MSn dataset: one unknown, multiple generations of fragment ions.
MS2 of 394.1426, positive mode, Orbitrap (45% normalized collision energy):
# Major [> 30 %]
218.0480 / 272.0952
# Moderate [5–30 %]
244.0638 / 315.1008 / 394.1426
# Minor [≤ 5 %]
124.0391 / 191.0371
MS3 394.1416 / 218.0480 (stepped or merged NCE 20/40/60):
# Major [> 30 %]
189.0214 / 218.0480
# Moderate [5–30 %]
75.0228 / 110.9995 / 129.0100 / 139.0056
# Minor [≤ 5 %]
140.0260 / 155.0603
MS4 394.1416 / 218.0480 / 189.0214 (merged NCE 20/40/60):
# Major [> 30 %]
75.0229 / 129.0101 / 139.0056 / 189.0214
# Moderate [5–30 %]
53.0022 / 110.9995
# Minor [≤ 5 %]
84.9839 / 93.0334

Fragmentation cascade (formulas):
C21H21ClN5O+, minus C10H12N2O gives C11H9ClN3+, minus CH3N gives C10H6ClN2+
adduct: [M+H]+
formula: C21H20ClN5O
smiles: O=C(NC1CCN(c2ccc(-c3ccccc3Cl)nn2)CC1)c1ccccn1
